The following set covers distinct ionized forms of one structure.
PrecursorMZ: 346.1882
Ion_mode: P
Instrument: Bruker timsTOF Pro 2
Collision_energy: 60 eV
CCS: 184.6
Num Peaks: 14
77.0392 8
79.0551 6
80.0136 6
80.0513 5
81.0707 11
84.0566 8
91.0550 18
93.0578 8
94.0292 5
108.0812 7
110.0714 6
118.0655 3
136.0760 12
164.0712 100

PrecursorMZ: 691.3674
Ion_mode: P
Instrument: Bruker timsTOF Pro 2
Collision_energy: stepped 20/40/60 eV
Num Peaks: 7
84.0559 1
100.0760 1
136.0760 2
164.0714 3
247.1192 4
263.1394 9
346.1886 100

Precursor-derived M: 345.1809 from 346.1882 as [M+H]+; 345.1801 from 691.3674 as [2M+H]+.
Neutral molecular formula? C17H23N5O3
Major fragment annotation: from the [2M+H]+ precursor, 346.1886 C17H24N5O3+; 263.1394 C14H19N2O3+
Proposed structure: COC1CC(c2nncn2C)N(C(=O)c2noc3c2CCCCC3)C1
